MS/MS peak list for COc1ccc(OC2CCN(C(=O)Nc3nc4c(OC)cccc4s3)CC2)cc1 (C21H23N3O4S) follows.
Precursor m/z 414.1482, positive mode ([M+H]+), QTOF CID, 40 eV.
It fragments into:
strong (>30%): 207.023
medium (5-30%): 84.082 107.050 110.061 137.061 163.076 192.000 206.083 234.113
weak (<5%): 109.066 208.134
